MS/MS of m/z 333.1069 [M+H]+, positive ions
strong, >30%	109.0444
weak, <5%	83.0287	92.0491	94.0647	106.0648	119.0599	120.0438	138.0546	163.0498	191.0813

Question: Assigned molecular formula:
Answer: C17H17FN2O2S
Question: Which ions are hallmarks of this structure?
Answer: 109.0444 = fluorobenzyl
Question: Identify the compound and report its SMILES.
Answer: CCOC(=O)c1ccc(NC(=S)NCc2ccc(F)cc2)cc1
Question: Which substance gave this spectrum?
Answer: ethyl 4-({[(4-fluorobenzyl)amino]carbothioyl}amino)benzoate
Question: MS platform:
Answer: Orbitrap ID-X
Question: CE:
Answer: NCE 60%
